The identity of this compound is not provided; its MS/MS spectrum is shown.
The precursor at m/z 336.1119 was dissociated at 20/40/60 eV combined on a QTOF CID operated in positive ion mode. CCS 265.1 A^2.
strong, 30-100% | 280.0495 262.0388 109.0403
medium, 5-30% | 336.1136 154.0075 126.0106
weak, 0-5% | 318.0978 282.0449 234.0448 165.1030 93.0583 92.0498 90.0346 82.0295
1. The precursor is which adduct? [M+H]+
2. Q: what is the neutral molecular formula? C16H18ClN3O3
3. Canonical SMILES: Cc1c(C(=O)Nc2ccc(Cl)c(C(=O)O)c2)cnn1C(C)(C)C
